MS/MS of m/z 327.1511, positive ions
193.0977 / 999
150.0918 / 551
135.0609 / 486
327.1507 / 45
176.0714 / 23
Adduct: [M+H]+
Formula: C19H19FN2O2
Groups: amide; aniline nitrogen; benzene ring; aryl fluoride
Smiles: CN1CCOc2ccc(C(=O)NC3CCc4cc(F)ccc43)cc21
Instrument: Bruker timsTOF Pro 2
Collision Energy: 20 eV
Ccs: 180.7
